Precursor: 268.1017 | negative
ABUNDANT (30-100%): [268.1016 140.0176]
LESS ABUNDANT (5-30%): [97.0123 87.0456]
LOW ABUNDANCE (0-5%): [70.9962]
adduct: [M-H]-
neutral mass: 269.1086
candidate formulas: C13H19NO3S (+1.5 ppm), C8H14F3N5O2 (-3.7 ppm), C7H20N5O2PS (+5.4 ppm), C11H16FN5S (-7.7 ppm), C9H19NO8 (-7.8 ppm); 16 CHNOPSFCl formulas within 10 ppm
formula: C13H19NO3S
fragments: 140.0176 C6H6NOS-; 97.0123 C5H5S-; 87.0456 C4H7O2-
groups: carboxylic acid; amide; thiophene
name: 2,2,3-trimethyl-3-[(3-methylthiophen-2-yl)formamido]butanoic acid
smiles: Cc1ccsc1C(=O)NC(C)(C)C(C)(C)C(=O)O
instrument: Bruker timsTOF Pro 2
collision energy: stepped 20/40/60 eV
ccs: 162.8
